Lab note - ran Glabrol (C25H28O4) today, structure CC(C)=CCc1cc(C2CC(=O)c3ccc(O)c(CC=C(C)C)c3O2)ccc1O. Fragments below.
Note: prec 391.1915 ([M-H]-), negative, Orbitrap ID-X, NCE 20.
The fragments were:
strong (>30%): 391.191
medium (5-30%): 187.112 203.070 221.081
